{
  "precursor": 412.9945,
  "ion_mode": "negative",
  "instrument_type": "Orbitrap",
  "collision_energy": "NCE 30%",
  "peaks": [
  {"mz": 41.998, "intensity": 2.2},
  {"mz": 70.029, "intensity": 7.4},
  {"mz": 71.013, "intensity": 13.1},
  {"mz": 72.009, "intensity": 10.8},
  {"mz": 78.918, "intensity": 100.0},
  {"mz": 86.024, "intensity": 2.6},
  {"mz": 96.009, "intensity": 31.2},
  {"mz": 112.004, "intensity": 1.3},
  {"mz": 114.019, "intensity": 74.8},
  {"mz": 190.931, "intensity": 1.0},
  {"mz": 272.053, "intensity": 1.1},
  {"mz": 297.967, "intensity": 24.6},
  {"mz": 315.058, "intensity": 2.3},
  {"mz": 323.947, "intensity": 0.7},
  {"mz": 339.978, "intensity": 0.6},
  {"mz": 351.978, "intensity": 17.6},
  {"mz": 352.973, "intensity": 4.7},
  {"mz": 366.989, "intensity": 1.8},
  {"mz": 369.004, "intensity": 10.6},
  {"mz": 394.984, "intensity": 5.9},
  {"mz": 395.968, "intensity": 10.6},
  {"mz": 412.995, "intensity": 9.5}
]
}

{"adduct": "[M-H]-", "formula": "C16H13BrF2N2O4", "smiles": "NC(CC(=O)Nc1ccc(Oc2cc(F)c(F)cc2Br)cc1)C(=O)O"}
